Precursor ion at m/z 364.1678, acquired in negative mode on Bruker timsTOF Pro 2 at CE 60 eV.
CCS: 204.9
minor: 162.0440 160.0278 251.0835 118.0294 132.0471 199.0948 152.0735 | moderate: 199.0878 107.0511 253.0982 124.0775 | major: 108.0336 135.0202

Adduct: [M-H]-
Formula: C21H23N3O3
Smiles: Cc1ccc(Oc2ccc(NC(=O)C3CC(=O)N(CC4CC4)C3)cn2)cc1
Name: 1-(cyclopropylmethyl)-N-[6-(4-methylphenoxy)pyridin-3-yl]-5-oxopyrrolidine-3-carboxamide
